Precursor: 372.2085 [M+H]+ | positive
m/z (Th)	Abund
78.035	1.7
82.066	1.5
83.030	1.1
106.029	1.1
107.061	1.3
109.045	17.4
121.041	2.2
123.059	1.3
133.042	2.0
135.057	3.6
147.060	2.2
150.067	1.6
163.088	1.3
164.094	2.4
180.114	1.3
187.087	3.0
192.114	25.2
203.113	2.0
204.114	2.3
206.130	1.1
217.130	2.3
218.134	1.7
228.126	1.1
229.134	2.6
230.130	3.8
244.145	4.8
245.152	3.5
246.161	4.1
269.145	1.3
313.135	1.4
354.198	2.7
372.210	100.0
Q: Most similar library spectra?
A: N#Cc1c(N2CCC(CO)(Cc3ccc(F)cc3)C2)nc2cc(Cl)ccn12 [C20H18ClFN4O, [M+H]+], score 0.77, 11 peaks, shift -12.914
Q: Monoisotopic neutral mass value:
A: 371.2009
Q: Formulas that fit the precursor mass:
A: C21H26FN3O2 (+0.9 ppm), C16H29F4N3S (-1.6 ppm), C20H31ClFNO2 (-4.1 ppm), C17H35Cl2NO3 (+4.9 ppm), C11H30ClN9OS (+8.0 ppm); 51 CHNOPSFCl formulas within 10 ppm
Q: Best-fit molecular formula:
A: C21H26FN3O2
Q: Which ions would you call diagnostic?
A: 109.045 = fluorobenzyl
Q: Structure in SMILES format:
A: CCCNC(=O)c1ccc(N2CCC(CO)(Cc3ccc(F)cc3)C2)nc1
Q: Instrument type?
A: Bruker timsTOF Pro 2
Q: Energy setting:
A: 20/40/60 eV combined
Q: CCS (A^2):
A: 194.3
